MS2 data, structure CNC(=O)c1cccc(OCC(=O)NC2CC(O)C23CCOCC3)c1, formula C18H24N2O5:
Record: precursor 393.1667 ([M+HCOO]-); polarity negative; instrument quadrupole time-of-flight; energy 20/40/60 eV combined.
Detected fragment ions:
Peak m/z  abundance label
=============================
92.0507   0.059     C6H6N-
93.0347   0.049     C6H5O-
149.0726  0.710     C8H9N2O-
150.0563  0.287     C8H8NO2-
175.0876  0.054     C10H11N2O-
190.0509  0.060     C10H8NO3-
207.0779  0.920     C10H11N2O3-
233.0936  0.191     C12H13N2O3-
347.1616  1.000     C18H23N2O5-
393.1669  0.035
Collision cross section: 187.1
